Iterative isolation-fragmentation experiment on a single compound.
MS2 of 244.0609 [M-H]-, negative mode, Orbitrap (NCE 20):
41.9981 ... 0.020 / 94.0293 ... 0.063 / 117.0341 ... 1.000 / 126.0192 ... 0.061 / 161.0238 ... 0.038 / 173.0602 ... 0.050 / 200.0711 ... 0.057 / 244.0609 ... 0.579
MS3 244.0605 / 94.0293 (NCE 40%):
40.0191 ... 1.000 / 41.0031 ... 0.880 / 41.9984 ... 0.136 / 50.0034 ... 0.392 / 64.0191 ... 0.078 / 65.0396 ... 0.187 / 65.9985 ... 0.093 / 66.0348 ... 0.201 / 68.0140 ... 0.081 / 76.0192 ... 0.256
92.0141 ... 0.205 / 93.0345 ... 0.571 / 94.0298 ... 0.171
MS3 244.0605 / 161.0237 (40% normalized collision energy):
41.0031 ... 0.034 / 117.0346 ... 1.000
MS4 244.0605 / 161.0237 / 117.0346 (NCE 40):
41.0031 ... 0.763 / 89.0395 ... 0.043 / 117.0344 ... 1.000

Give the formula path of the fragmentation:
C13H10NO4-, minus C8H6O3 gives C5H4NO-
What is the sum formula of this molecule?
C13H11NO4
Structure, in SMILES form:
N(C(=O)c1cc2ccccc2o1)C1(C(=O)O)CC1
